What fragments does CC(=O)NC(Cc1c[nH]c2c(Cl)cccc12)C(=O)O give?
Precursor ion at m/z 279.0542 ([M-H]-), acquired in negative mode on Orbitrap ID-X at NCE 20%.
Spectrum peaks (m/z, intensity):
279.0530 100 C13H12ClN2O3-
237.0425 70 C11H10ClN2O2-
235.0632 19 C12H12ClN2O-
74.0241 9 C2H4NO2-
116.0346 7 C4H6NO3-
150.0108 4 C8H5ClN-
58.0292 3 C2H4NO-
70.0292 2 C3H4NO-
